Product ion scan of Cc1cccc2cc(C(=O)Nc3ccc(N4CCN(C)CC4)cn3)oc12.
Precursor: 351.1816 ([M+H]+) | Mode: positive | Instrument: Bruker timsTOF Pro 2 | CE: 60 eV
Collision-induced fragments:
big peaks, above 30% of base peak: m/z 103.055; 159.045
mid-size peaks, 5-30%: m/z 70.065; 77.039; 92.050; 97.077; 107.061; 119.061; 120.060; 121.077; 133.072; 135.093; 148.087
CCS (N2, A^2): 202.1
